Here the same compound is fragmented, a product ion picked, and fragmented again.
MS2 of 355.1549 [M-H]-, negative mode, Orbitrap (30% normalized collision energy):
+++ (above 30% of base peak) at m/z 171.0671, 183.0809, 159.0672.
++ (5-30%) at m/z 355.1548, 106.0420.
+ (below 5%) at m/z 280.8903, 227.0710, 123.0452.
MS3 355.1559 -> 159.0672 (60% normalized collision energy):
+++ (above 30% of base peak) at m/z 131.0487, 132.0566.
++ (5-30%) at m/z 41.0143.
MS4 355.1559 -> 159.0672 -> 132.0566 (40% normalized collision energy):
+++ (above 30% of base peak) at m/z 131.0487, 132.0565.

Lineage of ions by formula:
C22H19N4O- -(C14H12O)-> C8H7N4- -(CHN)-> C7H6N3-
Give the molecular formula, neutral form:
C22H20N4O
Can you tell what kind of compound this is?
Benzene and substituted derivatives / Diphenylethers
Best-matching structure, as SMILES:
Nc1ccc2ncnc(NCCc3ccc(Oc4ccccc4)cc3)c2c1
